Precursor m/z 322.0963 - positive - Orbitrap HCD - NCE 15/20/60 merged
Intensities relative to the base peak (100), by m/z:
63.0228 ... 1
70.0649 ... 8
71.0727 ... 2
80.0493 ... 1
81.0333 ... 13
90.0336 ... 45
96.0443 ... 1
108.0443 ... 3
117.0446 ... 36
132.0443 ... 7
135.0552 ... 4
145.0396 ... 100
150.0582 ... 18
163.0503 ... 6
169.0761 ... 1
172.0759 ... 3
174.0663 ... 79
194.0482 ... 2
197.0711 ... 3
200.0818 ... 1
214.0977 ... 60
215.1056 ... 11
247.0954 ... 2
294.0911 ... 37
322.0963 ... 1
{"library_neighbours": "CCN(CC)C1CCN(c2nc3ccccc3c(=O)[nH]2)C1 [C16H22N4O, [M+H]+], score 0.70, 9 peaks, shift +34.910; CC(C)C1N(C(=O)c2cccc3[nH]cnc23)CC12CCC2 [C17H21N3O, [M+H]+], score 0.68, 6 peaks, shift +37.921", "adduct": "[M+H]+", "candidate_formulas": "C13H15N5O3S (-1.7 ppm), C8H15F4N5O2S (+2.4 ppm), C13H18ClF2N3S (+3.8 ppm); 30 CHNOPSFCl formulas within 5 ppm", "formula": "C13H15N5O3S", "fragments": "150.0582 C5H12NO2S+, 132.0443 C8H6NO+, 90.0336 C6H4N+, 81.0333 C5H5O+, 70.0649 C4H8N+", "smiles": "CS(=O)(=O)C1CCN(C(=O)c2ccccc2-n2cnnn2)C1"}
